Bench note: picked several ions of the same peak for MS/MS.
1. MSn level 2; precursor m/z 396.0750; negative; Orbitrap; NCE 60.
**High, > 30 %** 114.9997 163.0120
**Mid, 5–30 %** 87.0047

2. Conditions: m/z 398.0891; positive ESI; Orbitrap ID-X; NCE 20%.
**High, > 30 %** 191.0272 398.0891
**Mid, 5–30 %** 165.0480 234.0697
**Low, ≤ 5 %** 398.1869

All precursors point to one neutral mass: 397.0823 from 396.0750 as [M-H]-; 397.0818 from 398.0891 as [M+H]+.
1. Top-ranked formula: C16H14F3N5O2S
2. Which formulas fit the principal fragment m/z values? from the [M+H]+ precursor, 234.0697 C11H12N3OS+, 191.0272 C9H7N2OS+, 165.0480 C8H9N2S+
3. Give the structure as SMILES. c1csc(-c2cc(C(=O)NCCn3nc(C(F)(F)F)ccc3=O)n(C)n2)c1
